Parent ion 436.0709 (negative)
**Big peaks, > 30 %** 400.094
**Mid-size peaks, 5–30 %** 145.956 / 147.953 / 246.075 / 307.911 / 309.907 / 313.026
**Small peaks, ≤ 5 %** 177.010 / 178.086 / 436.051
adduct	[M+Cl]-
neutral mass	401.1030
formula	C21H20ClNO5
fragments	400.094 C21H19ClNO5-; 313.026 C17H10ClO4-; 246.075 C13H12NO4-
smiles	CN1CCC(c2c(O)cc(O)c3c(=O)cc(-c4ccccc4Cl)oc23)C1CO
name	riviciclib
instrument	Orbitrap ID-X
collision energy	NCE 20/45/60 merged
